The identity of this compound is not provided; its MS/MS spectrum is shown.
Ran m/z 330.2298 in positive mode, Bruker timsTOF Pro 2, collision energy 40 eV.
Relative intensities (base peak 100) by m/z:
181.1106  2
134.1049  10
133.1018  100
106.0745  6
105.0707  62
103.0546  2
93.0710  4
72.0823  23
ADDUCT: [M+H]+
FORMULA: C18H27N5O
SMILES: Cc1cccc(C(C)(C)NC(=O)Nc2cnn(CCN(C)C)c2)c1
